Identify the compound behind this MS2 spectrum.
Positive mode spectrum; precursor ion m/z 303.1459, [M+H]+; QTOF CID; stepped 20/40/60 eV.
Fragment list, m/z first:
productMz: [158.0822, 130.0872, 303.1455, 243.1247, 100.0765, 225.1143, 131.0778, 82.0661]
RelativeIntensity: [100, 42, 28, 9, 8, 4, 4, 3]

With [M+H]+ as the ion type, we get M = 303.1459 - 1.0073 = 302.1386.
At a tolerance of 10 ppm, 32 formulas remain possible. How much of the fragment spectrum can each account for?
C12H19FN4O4 -1.4 ppm, 98%
C15H18N4O3 +2.4 ppm, 98%
C9H19N8O2P +5.8 ppm, 100%
C12H22N4O3S -8.7 ppm, 100%
Equal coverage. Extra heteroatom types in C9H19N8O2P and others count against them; C15H18N4O3 stands (+2.4 ppm, RDBE 9).
Here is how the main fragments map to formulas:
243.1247 C13H15N4O+, loss of C2H4O2
225.1143 C13H13N4+, loss of C2H6O3
158.0822 C7H12NO3+, loss of C8H7N3
130.0872 C6H12NO2+, loss of C9H7N3O
100.0765 C5H10NO+, loss of C10H9N3O2
82.0661 C5H8N+, loss of C10H11N3O3
Rough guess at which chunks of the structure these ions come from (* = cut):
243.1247 *C1CC(O)CN1Cc1ncnn1-c1ccccc1
225.1143 *C1CC(*)N(Cc2ncnn2-c2ccccc2)C1
158.0822 *CN1CC(O)CC1C(=O)OC
100.0765 *CN1CC(O)CC1*
Correct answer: COC(=O)C1CC(O)CN1Cc1ncnn1-c1ccccc1 with formula C15H18N4O3
